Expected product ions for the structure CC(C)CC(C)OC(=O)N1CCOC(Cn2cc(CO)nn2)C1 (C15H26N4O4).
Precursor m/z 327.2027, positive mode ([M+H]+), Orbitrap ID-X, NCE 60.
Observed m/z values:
• 41.0387|14.3%
• 56.0496|68.5%
• 58.0653|84.7%
• 68.0496|74.8%
• 70.0289|18.7%
• 84.0446|15.0%
• 86.0602|100.0%
• 130.0504|48.5%
